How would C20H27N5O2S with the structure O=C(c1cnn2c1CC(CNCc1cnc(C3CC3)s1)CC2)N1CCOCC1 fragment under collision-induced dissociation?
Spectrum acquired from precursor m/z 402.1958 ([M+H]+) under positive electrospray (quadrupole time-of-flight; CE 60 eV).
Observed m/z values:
[70.9953,11.3],[77.0385,7.6],[80.0494,2.5] (C5H6N+),[93.0579,8.6] (C6H7N+),[94.0654,37.3],[97.0110,3.6],[104.0500,19.8] (C7H6N+),[105.0577,46.7] (C7H7N+),[110.0061,2.5] (C5H4NS+),[111.0266,34.3],[121.0110,4.8] (C7H5S+),[123.0141,23.0] (C6H5NS+),[126.0373,4.4] (C6H8NS+),[136.0202,2.9] (C7H6NS+),[137.0300,2.6] (C7H7NS+),[138.0377,100.0] (C7H8NS+),[140.0332,6.3],[161.0719,7.4] (C9H9N2O+),[162.1027,2.5] (C9H12N3+),[190.0976,4.0] (C10H12N3O+)
CCS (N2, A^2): 192.1
